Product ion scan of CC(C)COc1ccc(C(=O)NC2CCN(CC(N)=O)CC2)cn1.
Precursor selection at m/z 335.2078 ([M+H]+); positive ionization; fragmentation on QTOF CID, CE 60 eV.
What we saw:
strong [> 30 %]:
94.0294; 122.0246
medium [5–30 %]:
66.0346; 96.0814
weak [≤ 5 %]:
84.0810
